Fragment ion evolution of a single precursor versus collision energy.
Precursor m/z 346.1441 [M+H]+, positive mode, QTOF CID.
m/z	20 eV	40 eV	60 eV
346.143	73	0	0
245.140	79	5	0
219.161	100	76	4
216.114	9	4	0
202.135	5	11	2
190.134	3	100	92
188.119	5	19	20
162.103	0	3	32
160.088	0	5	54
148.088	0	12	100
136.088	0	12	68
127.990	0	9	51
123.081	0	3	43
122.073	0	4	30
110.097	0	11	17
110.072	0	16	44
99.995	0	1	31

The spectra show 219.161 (C12H19N4+) as the strongest signal at low energy, with 148.088 (C8H10N3+) taking its place at high energy.
1. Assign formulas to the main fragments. 245.140 C13H17N4O+; 219.161 C12H19N4+; 190.134 C11H16N3+; 188.119 C11H14N3+; 162.103 C9H12N3+; 160.088 C9H10N3+; 148.088 C8H10N3+; 136.088 C7H10N3+
2. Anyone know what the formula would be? C17H20ClN5O
3. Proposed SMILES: O=C(c1cc(Cl)c[nH]1)N1CC(c2nc(C3CC3)n[nH]2)C(C2CC2)C1
4. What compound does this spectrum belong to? 5-[(3R,4R)-1-(4-chloro-1H-pyrrole-2-carbonyl)-4-cyclopropylpyrrolidin-3-yl]-3-cyclopropyl-1H-1,2,4-triazole
